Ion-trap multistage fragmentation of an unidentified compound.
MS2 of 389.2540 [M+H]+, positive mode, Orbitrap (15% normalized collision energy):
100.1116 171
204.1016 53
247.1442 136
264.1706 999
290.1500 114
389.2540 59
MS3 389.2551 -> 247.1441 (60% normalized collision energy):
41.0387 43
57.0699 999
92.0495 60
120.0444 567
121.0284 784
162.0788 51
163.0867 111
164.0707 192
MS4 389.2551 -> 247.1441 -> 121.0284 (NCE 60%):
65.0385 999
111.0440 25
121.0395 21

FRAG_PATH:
C21H33N4O3+ -(C7H14N2O)-> C14H19N2O2+
{"formula": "C21H32N4O3", "smiles": "CC(C)(C)C(=O)Nc1ccc(C(=O)NCCNC(=O)NC2CCCCC2)cc1"}
